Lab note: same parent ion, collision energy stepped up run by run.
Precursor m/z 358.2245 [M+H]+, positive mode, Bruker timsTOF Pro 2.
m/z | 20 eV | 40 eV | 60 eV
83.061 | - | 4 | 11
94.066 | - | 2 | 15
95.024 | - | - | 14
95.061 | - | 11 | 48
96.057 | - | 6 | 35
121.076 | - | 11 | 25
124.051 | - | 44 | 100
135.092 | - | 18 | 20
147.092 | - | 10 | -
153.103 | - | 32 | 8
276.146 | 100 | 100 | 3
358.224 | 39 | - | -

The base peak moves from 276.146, C13H18N5O2+, at the lowest energy to 124.051, C5H6N3O+, at the highest.
So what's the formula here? C19H27N5O2
Give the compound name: [(3S,4R)-1-[6-(cyclohexyloxy)pyrazin-2-yl]-4-(1-methyl-1H-pyrazol-4-yl)pyrrolidin-3-yl]methanol
Identify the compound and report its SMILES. OCC1CN(c2cncc(OC3CCCCC3)n2)CC1c1cnn(C)c1
